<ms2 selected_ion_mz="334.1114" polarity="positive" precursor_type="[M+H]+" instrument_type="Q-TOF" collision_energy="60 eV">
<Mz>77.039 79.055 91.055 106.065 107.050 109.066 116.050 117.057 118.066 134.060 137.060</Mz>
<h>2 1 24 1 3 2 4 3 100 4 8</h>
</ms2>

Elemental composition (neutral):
C17H19NO4S
Structure, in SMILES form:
COc1cc(S(=O)(=O)N2CCc3ccccc32)c(OC)cc1C
